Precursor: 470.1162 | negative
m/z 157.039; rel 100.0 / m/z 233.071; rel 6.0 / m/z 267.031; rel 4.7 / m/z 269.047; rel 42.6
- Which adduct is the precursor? [M+Cl]-
- Formulas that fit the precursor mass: C20H31ClFNO2S2 (-0.2 ppm), C20H25N3O6S (+0.9 ppm), C13H31ClN5O5PS (-0.9 ppm), C23H22ClN5O2 (+1.4 ppm), C12H28F2N7O2PS2 (+3.8 ppm); 98 CHNOPSFCl formulas within 5 ppm
- Composition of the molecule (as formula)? C23H22ClN5O2
- Structure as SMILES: n1c(C)c(CNC(=O)c2[nH]c3ccccc3c2NC(=O)c2ccc(Cl)cc2)c(C)n1C
- MS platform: Orbitrap ID-X
- Which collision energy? 60% (normalized)
